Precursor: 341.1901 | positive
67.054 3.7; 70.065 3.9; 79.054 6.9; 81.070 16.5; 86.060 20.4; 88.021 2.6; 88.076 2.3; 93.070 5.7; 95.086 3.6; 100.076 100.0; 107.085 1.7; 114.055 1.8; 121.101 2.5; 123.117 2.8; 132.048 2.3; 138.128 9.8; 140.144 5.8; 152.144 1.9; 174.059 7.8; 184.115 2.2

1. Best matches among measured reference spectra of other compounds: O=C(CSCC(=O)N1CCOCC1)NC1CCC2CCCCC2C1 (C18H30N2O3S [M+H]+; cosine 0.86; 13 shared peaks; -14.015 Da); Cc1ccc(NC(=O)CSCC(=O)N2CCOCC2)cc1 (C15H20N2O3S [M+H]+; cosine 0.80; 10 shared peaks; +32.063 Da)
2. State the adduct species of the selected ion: [M+H]+
3. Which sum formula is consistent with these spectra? C17H28N2O3S
4. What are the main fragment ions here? 174.059 C7H12NO2S+; 138.128 C9H16N+; 100.076 C5H10NO+; 86.060 C4H8NO+; 81.070 C6H9+
5. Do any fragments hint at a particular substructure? 100.076 = methylene-morpholinium
6. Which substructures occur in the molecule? amide; thioether; piperidine; morpholine
7. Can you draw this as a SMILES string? C12CCCCC1N(C(=O)CSCC(=O)N1CCOCC1)CCC2
8. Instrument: Bruker timsTOF Pro 2
9. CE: 60 eV
10. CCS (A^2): 181.7
